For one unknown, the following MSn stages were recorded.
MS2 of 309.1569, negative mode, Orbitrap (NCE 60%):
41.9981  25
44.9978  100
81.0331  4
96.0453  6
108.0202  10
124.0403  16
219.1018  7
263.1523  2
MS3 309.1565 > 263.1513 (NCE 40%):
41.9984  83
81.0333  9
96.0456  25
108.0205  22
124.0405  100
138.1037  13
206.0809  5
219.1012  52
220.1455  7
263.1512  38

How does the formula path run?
C14H21N4O4- -(CH2O2)-> C13H19N4O2-
Question: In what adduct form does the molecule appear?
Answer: [M+HCOO]-
Question: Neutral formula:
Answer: C13H20N4O2
Question: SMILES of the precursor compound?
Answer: CC(C)Cn1cc(NC(=O)C2CCNC(=O)C2)cn1
